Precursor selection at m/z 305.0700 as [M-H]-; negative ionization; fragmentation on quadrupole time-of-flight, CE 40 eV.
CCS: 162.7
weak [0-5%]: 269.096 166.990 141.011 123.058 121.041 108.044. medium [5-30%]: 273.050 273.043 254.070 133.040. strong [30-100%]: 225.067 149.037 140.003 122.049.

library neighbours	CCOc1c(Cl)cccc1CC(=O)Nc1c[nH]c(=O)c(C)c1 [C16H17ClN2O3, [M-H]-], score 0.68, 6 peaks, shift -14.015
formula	C15H15ClN2O3
smiles	Cc1cc(NC(=O)Cc2c(Cl)cccc2OC)c[nH]c1=O
